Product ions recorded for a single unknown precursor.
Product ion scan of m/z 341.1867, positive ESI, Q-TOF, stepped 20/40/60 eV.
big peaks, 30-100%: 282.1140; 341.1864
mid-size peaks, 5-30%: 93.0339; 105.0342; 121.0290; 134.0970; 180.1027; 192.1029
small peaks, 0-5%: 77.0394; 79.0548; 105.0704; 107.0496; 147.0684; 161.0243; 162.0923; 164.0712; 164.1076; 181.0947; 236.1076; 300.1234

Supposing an [M+H]+ ion, M works out to 341.1867 - 1.0073 = 340.1794 Da.
Entry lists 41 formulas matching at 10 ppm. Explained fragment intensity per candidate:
C13H24N8OS +0.1 ppm, 97%
C20H24N2O3 +2.1 ppm, 96%
C15H25ClN6O +4.7 ppm, 95%
Fragment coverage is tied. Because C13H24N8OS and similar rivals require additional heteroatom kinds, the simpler C20H24N2O3 is chosen (+2.1 ppm; RDBE 10).
Annotated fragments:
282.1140 C17H16NO3+, loss of C3H9N
192.1029 C11H14NO2+, loss of C9H11NO
180.1027 C10H14NO2+, loss of C10H11NO
134.0970 C9H12N+, loss of C11H13NO3
121.0290 C7H5O2+, loss of C13H20N2O
Structural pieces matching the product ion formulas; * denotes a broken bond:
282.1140 *C(=O)c1cccc(OCC(=O)Nc2cc(C)cc(C)c2)c1
192.1029 *COc1cccc(C(=O)N(C)CC)c1
121.0290 *Oc1cccc(C(*)=O)c1
The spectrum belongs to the C20H24N2O3 compound CCN(C)C(=O)c1cccc(OCC(=O)Nc2cc(C)cc(C)c2)c1.
